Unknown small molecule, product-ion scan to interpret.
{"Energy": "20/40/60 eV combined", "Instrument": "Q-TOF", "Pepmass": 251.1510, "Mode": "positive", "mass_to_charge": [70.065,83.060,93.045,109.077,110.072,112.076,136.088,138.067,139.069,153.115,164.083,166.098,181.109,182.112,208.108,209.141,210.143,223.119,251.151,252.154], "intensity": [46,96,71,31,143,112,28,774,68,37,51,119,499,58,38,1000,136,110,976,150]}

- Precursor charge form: [M+H]+
- Monoisotopic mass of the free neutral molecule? 250.1430
- Peak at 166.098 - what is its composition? C8H12N3O+
- Formula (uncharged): C12H18N4O2
- DBE: 6
- Give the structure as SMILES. c1(N2CCN(C(C)=O)CC2)cncc(OCC)n1
